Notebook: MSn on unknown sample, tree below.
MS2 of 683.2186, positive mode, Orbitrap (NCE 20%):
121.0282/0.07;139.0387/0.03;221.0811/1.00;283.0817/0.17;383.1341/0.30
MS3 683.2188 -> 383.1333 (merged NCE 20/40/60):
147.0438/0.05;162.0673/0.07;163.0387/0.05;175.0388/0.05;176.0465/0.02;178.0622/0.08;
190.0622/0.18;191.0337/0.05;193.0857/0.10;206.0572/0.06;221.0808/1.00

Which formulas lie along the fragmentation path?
C31H39O17+ -(C13H16O8)-> C18H23O9+
ADDUCT	[M+H]+
FORMULA	C31H38O17
SMILES	COc1cc(C=CC(=O)OC2C(O)C(CO)OC2(CO)OC2OC(COC(=O)c3ccc(O)cc3)C(O)C(O)C2O)cc(OC)c1OC
NAME	Tenuifoliside A
MAIN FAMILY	Polygalaceae
